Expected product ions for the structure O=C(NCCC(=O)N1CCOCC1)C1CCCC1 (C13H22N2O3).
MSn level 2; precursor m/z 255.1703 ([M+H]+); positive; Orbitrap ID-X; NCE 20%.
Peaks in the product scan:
(168.1021 | 100)
(88.0756 | 15)
(255.1707 | 13)
(142.0863 | 12)
(159.1129 | 10)
(69.0699 | 8)
(97.0648 | 5)
(98.0964 | 2)
